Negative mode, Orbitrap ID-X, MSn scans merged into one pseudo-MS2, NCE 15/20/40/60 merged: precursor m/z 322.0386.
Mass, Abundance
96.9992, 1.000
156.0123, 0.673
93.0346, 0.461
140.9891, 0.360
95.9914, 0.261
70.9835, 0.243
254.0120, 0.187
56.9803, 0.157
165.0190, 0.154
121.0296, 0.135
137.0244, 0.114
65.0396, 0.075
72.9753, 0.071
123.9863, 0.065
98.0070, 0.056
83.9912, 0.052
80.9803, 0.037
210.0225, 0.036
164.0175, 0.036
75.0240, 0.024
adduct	[M-H]-
formula	C14H13NO6S
rdbe	9
smiles	COC(=O)c1sccc1NC(=O)C1C2C=CC(O2)C1C(=O)O
name	3-({[2-(methoxycarbonyl)-3-thienyl]amino}carbonyl)-7-oxabicyclo[2.2.1]hept-5-ene-2-carboxylic acid
